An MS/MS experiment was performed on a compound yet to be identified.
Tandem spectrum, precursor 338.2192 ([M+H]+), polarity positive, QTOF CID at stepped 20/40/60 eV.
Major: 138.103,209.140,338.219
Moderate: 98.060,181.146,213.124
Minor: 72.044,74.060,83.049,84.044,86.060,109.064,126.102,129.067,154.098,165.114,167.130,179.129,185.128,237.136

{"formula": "C16H27N5O3", "rdbe": "6", "groups": "amide, tertiary amine, morpholine", "smiles": "CCCc1n[nH]c(C2CN(CC(=O)NCC3CCOC3)CCO2)n1", "name": "N-[(oxolan-3-yl)methyl]-2-[2-(3-propyl-1H-1,2,4-triazol-5-yl)morpholin-4-yl]acetamide"}
